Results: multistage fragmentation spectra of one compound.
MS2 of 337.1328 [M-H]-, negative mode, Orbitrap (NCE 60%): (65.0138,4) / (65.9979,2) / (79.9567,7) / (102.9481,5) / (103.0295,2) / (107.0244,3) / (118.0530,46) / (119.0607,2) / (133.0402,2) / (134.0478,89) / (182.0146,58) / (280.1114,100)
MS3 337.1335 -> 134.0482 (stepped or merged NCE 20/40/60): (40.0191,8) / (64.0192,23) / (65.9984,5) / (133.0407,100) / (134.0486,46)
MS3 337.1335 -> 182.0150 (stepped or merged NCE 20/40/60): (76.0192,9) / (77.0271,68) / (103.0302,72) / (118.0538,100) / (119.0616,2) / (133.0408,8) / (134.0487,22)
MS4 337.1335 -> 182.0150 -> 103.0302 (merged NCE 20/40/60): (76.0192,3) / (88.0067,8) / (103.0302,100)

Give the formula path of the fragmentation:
C15H21N4O3S- -(C8H15N2O)-> C7H6N2O2S-
Formula: C15H22N4O3S
Smiles: Cc1nnc(-c2c(C)[nH]c(C)c2S(=O)(=O)N2CCCC(C)C2)o1
